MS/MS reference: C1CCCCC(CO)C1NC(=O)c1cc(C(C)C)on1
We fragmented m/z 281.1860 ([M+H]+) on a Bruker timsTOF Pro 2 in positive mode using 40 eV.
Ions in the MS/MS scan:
strong (>30%): 138.056 [C7H8NO2+]
medium (5-30%): 109.102 [C8H13+] 155.082 [C7H11N2O2+] 156.066
weak (<5%): 81.070 [C6H9+]
CCS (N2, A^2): 170.2
